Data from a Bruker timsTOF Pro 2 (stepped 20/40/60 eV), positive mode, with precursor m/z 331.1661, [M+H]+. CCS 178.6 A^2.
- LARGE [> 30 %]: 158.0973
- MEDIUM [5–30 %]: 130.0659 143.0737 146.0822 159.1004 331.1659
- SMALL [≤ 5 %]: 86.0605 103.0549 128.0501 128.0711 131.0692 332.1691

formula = C18H22N2O4
smiles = CCn1cc(CC(=O)N2CCOC(CC(=O)O)C2)c2ccccc21
